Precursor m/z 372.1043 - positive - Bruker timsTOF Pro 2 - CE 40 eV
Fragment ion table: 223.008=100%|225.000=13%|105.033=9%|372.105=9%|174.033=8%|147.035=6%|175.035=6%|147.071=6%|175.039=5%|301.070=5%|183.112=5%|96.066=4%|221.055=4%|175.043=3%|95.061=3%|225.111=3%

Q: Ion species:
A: [M+Na]+
Q: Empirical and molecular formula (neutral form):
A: C18H20FNO3S
Q: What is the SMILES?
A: O=C(CS(=O)Cc1ccccc1OC(C)C)Nc1cccc(F)c1
Q: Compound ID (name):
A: N-(3-fluorophenyl)-2-{[2-(propan-2-yloxy)phenyl]methanesulfinyl}acetamide
